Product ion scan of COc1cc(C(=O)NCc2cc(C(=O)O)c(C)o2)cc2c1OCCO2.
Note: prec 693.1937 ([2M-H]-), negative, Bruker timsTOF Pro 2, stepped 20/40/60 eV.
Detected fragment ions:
208.0621/0.02 <C10H10NO4->, 230.0102/0.03, 258.0404/0.20 <C13H8NO5->, 302.1034/0.13 <C16H16NO5->, 346.0928/1.00 <C17H16NO7->
